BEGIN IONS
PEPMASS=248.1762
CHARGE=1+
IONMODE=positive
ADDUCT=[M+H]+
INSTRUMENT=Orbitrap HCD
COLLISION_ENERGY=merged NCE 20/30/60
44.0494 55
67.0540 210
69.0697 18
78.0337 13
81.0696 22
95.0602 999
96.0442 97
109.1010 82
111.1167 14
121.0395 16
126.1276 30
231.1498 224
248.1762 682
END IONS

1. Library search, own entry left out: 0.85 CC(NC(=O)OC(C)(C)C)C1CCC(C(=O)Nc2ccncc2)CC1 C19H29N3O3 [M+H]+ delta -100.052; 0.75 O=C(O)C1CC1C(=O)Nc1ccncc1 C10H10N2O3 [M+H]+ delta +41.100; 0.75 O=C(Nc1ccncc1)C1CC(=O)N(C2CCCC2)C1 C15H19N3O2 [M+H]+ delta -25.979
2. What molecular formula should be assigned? C14H21N3O
3. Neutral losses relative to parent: H3N (ammonia) to 231.1498
4. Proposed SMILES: CC(N)C1CCC(C(=O)Nc2ccncc2)CC1
